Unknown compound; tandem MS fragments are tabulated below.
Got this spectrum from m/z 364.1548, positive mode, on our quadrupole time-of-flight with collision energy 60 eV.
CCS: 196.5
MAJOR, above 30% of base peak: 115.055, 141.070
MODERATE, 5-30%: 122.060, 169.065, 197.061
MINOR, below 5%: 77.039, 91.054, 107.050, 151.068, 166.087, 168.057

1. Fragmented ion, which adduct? [M+H]+
2. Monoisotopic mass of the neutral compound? 363.1471
3. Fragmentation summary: 197.061 C13H9O2+; 169.065 C12H9O+; 168.057 C12H8O+; 141.070 C11H9+; 122.060 C7H8NO+; 115.055 C9H7+
4. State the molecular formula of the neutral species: C22H21NO4
5. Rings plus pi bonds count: 13
6. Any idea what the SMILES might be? COc1cc(C)c(NC(=O)c2cccc(Oc3ccccc3)c2)cc1OC
7. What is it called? N-(4,5-dimethoxy-2-methylphenyl)-3-phenoxybenzamide
